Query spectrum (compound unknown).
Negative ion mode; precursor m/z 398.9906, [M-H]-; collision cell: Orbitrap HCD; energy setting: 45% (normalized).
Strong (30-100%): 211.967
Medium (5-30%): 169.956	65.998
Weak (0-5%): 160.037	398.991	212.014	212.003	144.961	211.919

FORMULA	C17H9Cl2F3N2O2
GROUPS	amide, nitrile, benzene ring, trifluoromethyl, aryl chloride
SMILES	C(C#N)(C(=O)Nc1ccc(C(F)(F)F)cc1)=C(O)c1cc(Cl)cc(Cl)c1
NAME	TPC2-A1-N
